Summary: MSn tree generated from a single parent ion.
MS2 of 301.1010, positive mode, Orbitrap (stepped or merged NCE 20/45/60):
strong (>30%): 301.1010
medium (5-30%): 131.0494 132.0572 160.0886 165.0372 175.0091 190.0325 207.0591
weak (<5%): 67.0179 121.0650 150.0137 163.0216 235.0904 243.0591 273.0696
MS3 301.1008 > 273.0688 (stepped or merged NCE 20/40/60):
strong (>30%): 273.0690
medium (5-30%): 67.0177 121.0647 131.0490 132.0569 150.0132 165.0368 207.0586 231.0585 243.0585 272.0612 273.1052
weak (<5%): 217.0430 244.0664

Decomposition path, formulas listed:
C16H17N2O2S+ -(C2H4)-> C14H13N2O2S+
Adduct: [M+H]+
Formula: C16H16N2O2S
Smiles: CCOc1ccc(-c2c(C)sc3nc(=O)cc(C)n23)cc1
